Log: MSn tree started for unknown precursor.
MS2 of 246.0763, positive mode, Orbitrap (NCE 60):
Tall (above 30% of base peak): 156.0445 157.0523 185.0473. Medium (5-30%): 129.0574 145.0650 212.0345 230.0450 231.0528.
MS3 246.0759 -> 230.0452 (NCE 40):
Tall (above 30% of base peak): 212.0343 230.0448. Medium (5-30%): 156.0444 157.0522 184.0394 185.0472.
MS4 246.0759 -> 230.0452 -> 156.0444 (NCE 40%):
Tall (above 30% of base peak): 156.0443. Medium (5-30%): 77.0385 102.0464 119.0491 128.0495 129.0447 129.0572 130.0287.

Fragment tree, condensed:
C13H12NO4+ -(CH4)-> C12H8NO4+ -(C2H2O3)-> C10H6NO+
Adduct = [M+H]+
Formula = C13H11NO4
Name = 6-(2-methoxyphenyl)-2-oxo-1,2-dihydropyridine-3-carboxylic acid
Smiles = COc1ccccc1-c1ccc(C(=O)O)c(=O)[nH]1
